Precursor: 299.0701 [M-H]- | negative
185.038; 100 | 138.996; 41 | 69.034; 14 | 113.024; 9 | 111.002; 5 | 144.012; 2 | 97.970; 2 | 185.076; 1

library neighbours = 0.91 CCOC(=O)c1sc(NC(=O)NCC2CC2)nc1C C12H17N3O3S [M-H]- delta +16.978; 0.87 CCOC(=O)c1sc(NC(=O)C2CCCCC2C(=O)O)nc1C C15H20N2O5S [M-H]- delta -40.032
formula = C12H16N2O5S
precursor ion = C12H15N2O5S-
fragments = 185.038 C7H9N2O2S-, 138.996 C5H3N2OS-, 69.034 C4H5O-
smiles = CCOC(=O)c1sc(NC(=O)CCCC(=O)O)nc1C
instrument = Orbitrap ID-X
collision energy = 30% (normalized)
